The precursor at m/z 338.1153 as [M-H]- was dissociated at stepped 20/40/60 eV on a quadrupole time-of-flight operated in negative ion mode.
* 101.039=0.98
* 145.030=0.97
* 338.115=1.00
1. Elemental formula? C18H17N3O4
2. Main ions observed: 145.030 C9H5O2-; 101.039 C8H5-
3. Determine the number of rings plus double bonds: 12
4. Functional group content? amide, benzene ring, pyrazole
5. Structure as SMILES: Cn1nccc1C1OCCC1NC(=O)c1cc2ccccc2c(=O)o1
